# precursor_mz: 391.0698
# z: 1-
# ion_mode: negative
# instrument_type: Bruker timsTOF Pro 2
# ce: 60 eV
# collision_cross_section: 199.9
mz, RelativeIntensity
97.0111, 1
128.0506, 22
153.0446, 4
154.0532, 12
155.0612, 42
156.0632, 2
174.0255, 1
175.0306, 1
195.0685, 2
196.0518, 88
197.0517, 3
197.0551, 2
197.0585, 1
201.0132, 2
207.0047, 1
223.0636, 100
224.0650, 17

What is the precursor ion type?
[M-H]-
From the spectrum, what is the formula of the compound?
C20H16N4OS2
Structure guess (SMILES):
Cc1ccc(-c2nc(NC(=O)c3ccccc3-c3cncnc3)sc2C)s1
